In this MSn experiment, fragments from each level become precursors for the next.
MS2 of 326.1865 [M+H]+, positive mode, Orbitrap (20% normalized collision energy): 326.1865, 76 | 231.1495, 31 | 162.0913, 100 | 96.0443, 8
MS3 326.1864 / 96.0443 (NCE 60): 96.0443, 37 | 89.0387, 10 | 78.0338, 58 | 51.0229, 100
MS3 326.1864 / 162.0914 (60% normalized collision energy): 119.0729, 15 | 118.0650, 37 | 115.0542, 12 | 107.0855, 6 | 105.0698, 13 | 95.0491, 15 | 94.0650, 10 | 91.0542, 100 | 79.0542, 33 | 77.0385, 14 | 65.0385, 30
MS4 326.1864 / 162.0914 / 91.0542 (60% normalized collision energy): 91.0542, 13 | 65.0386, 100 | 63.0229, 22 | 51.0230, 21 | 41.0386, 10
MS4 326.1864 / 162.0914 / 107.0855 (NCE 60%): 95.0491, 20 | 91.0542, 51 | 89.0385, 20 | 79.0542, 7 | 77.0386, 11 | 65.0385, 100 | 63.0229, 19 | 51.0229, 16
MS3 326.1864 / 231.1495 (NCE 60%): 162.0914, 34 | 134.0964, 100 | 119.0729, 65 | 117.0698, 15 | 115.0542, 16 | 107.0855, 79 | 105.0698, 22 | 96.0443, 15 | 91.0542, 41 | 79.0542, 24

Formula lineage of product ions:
C19H24N3O2+, minus C14H18N2O gives C5H6NO+
C19H24N3O2+, minus C9H12N2O gives C10H12NO+, minus C2HNO gives C8H11+
C19H24N3O2+, minus C5H5NO gives C14H19N2O+
formula: C19H23N3O2
smiles: Cc1nc(C(C)C)ccc1C(=O)N1CCC(Oc2ccccn2)C1
